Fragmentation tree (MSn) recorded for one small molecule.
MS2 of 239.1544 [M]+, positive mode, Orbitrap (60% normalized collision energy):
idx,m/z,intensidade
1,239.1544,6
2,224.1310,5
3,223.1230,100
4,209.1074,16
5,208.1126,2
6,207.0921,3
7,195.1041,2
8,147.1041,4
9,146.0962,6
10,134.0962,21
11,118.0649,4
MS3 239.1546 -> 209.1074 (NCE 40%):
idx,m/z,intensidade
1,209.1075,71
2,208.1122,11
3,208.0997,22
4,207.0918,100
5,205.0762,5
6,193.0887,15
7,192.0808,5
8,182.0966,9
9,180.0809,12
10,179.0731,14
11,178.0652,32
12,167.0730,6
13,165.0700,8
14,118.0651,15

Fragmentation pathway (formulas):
C16H19N2+ -(C2H6)-> C14H13N2+
{"formula": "C16H19N2+", "smiles": "c1cc(N(C)C)ccc1C=Cc1cccc[n+]1C"}
